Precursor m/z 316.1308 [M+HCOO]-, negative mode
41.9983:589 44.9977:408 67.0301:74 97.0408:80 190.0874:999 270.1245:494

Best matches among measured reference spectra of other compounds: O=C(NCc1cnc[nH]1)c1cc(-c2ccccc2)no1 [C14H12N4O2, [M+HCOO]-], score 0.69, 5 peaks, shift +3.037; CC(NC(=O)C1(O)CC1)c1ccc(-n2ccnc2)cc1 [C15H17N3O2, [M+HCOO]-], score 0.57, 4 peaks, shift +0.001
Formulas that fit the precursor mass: C10H20F3N3S (-1.5 ppm), C15H17N3O2 (+1.9 ppm), C13H22NO3P (-4.2 ppm), C14H22ClNO2 (-4.8 ppm); 10 CHNOPSFCl formulas within 5 ppm
Based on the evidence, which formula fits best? C15H17N3O2
Connectivity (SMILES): CC1(C)COc2ccc(C(=O)NCc3ccn[nH]3)cc21
Instrument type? Orbitrap ID-X, MSn scans merged into one pseudo-MS2
CE: NCE 15/20/40/60 merged
